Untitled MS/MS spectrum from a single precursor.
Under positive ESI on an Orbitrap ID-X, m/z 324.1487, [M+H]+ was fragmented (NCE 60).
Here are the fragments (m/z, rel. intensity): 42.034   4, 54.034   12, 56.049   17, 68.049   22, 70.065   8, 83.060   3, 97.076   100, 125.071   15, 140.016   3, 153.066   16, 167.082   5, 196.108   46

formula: C14H21N5O2S
smiles: CCN1C(=O)C2CN(Cc3nc(C(C)C)ns3)CCN2C1=O
